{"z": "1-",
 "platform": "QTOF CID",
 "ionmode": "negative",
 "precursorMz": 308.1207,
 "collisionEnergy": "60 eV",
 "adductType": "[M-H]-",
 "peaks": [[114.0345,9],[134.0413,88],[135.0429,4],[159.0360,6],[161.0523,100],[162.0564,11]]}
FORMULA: C18H16FN3O
SMILES: c12ncc(NC(=O)CCCc3ccccn3)cc1cccc2F
